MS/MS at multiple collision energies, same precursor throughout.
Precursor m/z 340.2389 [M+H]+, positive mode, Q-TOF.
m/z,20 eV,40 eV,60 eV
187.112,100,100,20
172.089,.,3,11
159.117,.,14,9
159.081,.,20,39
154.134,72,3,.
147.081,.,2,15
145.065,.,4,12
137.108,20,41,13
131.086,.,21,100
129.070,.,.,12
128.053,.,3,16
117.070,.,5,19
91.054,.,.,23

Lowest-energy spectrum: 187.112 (C13H15O+) on top. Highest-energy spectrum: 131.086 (C10H11+) on top.
Q: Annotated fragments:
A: 187.112 C13H15O+; 159.117 C12H15+; 159.081 C11H11O+; 154.134 C8H16N3+; 147.081 C10H11O+; 145.065 C10H9O+; 137.108 C8H13N2+; 131.086 C10H11+
Q: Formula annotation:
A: C21H29N3O
Q: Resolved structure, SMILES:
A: O1CCCC(NCc2nccn2CC(C)C)c2cc3c(cc21)CCC3
